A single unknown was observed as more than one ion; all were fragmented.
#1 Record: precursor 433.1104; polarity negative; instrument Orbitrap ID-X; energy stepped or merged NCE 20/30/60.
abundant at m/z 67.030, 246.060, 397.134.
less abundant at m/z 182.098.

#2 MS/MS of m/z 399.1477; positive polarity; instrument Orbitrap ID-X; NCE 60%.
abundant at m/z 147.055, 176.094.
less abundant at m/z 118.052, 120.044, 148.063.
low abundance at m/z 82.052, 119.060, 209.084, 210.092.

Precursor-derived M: 398.1410 from 433.1104 as [M+Cl]-; 398.1404 from 399.1477 as [M+H]+.
From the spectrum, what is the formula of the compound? C20H22N4O3S
Assigned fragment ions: from the [M+H]+ precursor, 176.094 C10H12N2O+, 148.063 C8H8N2O+, 147.055 C8H7N2O+, 120.044 C7H6NO+, 118.052 C7H6N2+
Give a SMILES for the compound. Cc1ccc(S(=O)(=O)Nc2ccccc2C(=O)NCCCn2ccnc2)cc1
